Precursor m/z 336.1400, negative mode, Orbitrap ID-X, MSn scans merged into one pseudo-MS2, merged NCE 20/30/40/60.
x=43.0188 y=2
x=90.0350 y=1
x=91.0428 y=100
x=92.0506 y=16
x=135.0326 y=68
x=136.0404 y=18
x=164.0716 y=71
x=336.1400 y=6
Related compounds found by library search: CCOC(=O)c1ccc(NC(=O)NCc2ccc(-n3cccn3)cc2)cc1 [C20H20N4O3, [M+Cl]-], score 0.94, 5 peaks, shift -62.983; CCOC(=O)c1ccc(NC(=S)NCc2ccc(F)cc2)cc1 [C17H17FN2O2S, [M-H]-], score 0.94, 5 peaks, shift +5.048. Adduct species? [M-H]-. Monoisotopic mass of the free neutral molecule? 337.1460. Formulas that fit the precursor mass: C13H21F6NO2 (-1.1 ppm), C16H20F5NO (+2.3 ppm), C16H23N3O3S (+3.7 ppm); 23 CHNOPSFCl formulas within 5 ppm. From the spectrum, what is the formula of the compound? C16H23N3O3S. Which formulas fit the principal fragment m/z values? 164.0716 C9H10NO2-; 135.0326 C7H5NO2-; 91.0428 C6H5N-. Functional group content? ester; tertiary amine; aniline nitrogen; benzene ring; morpholine. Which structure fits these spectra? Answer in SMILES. CCOC(=O)c1ccc(NC(=S)NCCN2CCOCC2)cc1.
